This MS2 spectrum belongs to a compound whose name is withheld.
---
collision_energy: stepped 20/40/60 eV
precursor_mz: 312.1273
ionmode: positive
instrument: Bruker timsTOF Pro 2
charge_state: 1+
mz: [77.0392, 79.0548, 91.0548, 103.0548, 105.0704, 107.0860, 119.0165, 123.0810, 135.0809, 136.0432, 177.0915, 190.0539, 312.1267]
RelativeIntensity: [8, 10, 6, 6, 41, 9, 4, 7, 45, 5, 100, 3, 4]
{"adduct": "[M+H]+", "formula": "C15H21NO4S", "smiles": "Cc1ccc(OCCC(=O)NC2CCS(=O)(=O)C2)cc1C"}
